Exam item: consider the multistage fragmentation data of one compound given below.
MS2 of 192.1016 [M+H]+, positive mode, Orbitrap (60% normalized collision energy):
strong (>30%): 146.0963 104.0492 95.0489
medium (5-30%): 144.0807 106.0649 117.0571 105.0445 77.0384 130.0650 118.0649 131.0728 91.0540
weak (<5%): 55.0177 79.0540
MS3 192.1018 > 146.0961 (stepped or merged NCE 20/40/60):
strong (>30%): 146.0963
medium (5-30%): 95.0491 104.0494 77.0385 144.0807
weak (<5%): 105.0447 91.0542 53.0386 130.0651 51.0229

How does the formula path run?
C11H14NO2+ -(CH2O2)-> C10H12N+
Formula	C11H13NO2
Smiles	O=C(O)C1CCCN1c1ccccc1
